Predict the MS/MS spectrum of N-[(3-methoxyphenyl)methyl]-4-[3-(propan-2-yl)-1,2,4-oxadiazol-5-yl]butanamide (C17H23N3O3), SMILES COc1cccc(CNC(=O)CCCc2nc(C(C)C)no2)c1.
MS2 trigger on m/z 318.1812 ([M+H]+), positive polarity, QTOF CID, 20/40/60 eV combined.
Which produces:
strong (>30%): 121.0651
medium (5-30%): 91.0546 181.0976 139.0509 318.1818 77.0388 78.0466
weak (<5%): 106.0417 111.0557 106.0655
